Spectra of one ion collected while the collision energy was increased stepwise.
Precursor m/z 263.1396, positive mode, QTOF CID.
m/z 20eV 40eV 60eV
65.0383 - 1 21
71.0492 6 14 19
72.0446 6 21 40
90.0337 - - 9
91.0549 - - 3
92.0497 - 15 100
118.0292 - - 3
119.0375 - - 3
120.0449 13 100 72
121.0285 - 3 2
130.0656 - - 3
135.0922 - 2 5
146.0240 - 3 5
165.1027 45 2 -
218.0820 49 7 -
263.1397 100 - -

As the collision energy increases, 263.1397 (C14H19N2O3+) gives way to 92.0497 (C6H6N+) as the dominant ion.
adduct: [M+H]+
fragments: 218.0820 C12H12NO3+, 165.1027 C9H13N2O+, 120.0449 C7H6NO+, 92.0497 C6H6N+, 72.0446 C3H6NO+, 71.0492 C4H7O+, 65.0383 C5H5+
formula: C14H18N2O3
smiles: CN(C)C(=O)c1ccc(NC(=O)C2CCCO2)cc1
